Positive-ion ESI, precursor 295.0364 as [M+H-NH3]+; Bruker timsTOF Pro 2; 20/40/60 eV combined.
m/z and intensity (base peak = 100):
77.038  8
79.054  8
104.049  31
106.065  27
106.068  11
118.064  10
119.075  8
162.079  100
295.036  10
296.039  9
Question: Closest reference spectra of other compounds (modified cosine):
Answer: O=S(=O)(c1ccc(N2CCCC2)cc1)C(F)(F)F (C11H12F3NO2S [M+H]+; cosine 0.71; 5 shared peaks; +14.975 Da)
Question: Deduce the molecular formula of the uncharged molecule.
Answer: C10H12F3N3O3S
Question: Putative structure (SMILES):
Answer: NC(=O)NCCNc1ccccc1S(=O)(=O)C(F)(F)F
